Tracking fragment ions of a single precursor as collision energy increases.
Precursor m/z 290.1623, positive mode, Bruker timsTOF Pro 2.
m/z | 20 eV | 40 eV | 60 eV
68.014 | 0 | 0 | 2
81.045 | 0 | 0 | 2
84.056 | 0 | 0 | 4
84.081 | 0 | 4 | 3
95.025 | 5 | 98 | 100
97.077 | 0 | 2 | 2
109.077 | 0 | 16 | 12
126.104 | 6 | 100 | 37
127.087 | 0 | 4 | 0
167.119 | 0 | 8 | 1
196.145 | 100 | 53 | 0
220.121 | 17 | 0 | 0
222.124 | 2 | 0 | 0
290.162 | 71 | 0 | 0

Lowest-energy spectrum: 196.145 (C10H18N3O+) on top. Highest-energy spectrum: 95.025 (C4H3N2O+) on top.
{"adduct": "[M+H]+", "fragments": "220.121 C10H14N5O+; 196.145 C10H18N3O+; 126.104 C6H12N3+; 109.077 C6H9N2+; 95.025 C4H3N2O+", "formula": "C14H19N5O2", "smiles": "CC(C)c1nc(C2CCCN(C(=O)c3cnc[nH]3)C2)no1", "name": "1-(1H-imidazole-5-carbonyl)-3-[5-(propan-2-yl)-1,2,4-oxadiazol-3-yl]piperidine"}
